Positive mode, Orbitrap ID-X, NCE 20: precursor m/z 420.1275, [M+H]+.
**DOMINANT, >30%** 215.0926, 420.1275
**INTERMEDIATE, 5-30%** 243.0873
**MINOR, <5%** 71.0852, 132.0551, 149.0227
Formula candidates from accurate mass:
C19H16F3N5O3 (-0.7 ppm), C14H22FN7O3S2 (-1.8 ppm), C18H20F3NO7 (+2.5 ppm), C22H24ClFNO2P (-3.6 ppm), C16H18ClN9O3 (-4.5 ppm); 94 CHNOPSFCl formulas within 5 ppm
Predicted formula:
C19H16F3N5O3
Structure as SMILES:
O=C(Cn1nc(-c2cccnc2)n(C2CC2)c1=O)Nc1ccc(OC(F)(F)F)cc1
